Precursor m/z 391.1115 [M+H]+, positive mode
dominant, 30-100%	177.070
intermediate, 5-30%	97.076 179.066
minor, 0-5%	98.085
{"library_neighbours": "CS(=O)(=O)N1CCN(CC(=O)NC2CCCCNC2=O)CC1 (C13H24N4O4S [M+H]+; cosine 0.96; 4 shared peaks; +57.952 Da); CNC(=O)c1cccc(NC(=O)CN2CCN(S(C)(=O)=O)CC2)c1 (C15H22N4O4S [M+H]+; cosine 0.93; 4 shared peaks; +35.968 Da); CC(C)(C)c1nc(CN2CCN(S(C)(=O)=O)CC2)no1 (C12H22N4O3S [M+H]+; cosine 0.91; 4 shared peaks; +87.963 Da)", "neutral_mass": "390.1032", "formula": "C14H22N4O5S2", "precursor_ion": "C14H23N4O5S2+", "groups": "amide, tertiary amine, sulfonamide, benzene ring, piperazine", "smiles": "CS(=O)(=O)N1CCN(CCC(=O)Nc2cccc(S(N)(=O)=O)c2)CC1", "instrument": "Bruker timsTOF Pro 2", "collision_energy": "40 eV", "ccs": "198.7"}
